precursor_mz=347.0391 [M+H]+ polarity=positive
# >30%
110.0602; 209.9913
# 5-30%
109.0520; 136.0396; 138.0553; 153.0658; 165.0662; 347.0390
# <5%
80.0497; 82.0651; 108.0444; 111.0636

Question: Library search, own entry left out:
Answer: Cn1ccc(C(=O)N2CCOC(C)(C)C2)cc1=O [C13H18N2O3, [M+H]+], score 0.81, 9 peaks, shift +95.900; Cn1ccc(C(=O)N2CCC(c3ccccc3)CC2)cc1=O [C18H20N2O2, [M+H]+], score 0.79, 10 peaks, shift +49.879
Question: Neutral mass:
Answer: 346.0317
Question: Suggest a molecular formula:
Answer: C16H15BrN2O2
Question: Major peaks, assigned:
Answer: 209.9913 C9H9BrN+; 165.0662 C8H9N2O2+; 153.0658 C7H9N2O2+; 138.0553 C7H8NO2+; 136.0396 C7H6NO2+; 110.0602 C6H8NO+; 109.0520 C6H7NO+; 80.0497 C5H6N+
Question: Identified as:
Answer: 4-(6-bromo-1,2,3,4-tetrahydroisoquinoline-2-carbonyl)-1-methyl-1,2-dihydropyridin-2-one
Question: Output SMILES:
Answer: c1c(C(=O)N2CCc3cc(Br)ccc3C2)ccn(C)c1=O
Question: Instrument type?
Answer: Bruker timsTOF Pro 2
Question: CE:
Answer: 40 eV
Question: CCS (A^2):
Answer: 179.8
